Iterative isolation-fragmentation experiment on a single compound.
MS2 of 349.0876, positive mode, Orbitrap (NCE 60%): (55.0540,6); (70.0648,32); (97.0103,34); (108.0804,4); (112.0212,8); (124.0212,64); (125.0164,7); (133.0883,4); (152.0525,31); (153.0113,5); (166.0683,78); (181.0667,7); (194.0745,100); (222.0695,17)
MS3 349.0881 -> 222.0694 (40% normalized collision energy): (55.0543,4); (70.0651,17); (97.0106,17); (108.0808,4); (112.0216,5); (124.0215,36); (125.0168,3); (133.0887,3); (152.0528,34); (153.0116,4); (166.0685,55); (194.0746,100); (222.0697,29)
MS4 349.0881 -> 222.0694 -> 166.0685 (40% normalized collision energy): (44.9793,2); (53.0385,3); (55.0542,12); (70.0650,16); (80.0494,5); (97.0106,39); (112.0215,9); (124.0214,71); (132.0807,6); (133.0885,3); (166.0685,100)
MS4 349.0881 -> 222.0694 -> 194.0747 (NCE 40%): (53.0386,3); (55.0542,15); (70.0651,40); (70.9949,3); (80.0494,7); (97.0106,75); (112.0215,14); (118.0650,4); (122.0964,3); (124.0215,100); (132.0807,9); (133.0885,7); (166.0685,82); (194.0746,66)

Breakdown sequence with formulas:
C16H18ClN4OS+ -(C6H6ClN)-> C10H12N3OS+ -(CN2O)-> C9H12NS+
C16H18ClN4OS+ -(C6H6ClN)-> C10H12N3OS+ -(CO)-> C9H12N3S+
- How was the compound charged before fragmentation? [M+H]+
- What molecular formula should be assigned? C16H17ClN4OS
- SMILES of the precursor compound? C1CCN(c2ccc(SCC(=O)Nc3ccc(Cl)cc3)nn2)C1
- Give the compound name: N~1~-(4-CHLOROPHENYL)-2-{[6-(1-PYRROLIDINYL)-3-PYRIDAZINYL]SULFANYL}ACETAMIDE
